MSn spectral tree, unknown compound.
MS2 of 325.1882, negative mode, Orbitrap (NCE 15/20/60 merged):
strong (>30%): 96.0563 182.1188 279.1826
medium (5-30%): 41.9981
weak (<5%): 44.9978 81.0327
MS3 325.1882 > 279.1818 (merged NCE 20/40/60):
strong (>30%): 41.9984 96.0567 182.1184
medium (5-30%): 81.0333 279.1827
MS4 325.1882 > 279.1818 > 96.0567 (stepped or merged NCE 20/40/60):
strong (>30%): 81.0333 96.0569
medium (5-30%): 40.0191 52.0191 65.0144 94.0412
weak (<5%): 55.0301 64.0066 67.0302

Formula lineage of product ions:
C15H25N4O4- -(CH2O2)-> C14H23N4O2- -(C10H17NO2)-> C4H6N3-
adduct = [M+HCOO]-
formula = C14H24N4O2
smiles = Cn1nccc1NC(=O)NC(C)(CO)C1CCCCC1
